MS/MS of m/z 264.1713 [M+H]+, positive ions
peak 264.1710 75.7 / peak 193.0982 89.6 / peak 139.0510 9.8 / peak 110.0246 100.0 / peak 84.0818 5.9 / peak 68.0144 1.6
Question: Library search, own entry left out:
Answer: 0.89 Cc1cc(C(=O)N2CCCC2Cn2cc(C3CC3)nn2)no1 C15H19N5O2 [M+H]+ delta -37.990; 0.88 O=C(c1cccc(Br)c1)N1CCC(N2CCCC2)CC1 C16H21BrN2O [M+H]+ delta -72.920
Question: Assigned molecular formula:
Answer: C14H21N3O2
Question: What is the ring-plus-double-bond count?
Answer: 6
Question: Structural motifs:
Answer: amide, tertiary amine, piperidine, pyrrolidine
Question: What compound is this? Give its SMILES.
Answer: Cc1ocnc1C(=O)N1CCCC(N2CCCC2)C1
Question: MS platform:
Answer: Bruker timsTOF Pro 2
Question: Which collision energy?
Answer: stepped 20/40/60 eV
Question: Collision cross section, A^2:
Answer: 157.6
